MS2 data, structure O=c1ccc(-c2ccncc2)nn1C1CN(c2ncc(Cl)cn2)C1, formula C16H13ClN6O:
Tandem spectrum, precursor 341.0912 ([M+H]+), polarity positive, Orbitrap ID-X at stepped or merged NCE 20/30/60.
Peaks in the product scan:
ProductMz|RA|annotation
341.0907|75|C16H14ClN6O+
200.0818|100|C11H10N3O+
173.0710|7|
172.0869|5|C10H10N3+
170.0712|2|C10H8N3+
168.0322|8|C7H7ClN3+
160.0630|4|
159.0551|2|
147.0550|66|
145.0757|26|
143.0600|2|
131.0601|2|
131.0004|2|
105.0444|3|C6H5N2+
